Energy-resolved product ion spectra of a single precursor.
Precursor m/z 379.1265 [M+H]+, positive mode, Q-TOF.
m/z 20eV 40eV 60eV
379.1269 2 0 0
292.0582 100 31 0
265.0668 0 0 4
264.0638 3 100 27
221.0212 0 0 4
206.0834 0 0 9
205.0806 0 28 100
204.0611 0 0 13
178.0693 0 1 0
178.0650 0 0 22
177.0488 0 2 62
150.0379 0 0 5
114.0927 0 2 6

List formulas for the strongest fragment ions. 292.0582 C13H14N3OS2+, 264.0638 C12H14N3S2+. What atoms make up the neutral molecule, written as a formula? C17H22N4O2S2. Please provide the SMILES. C1COCCN1C(=O)C(C)Sc1nc(N)c2c3c(sc2n1)CCCC3.
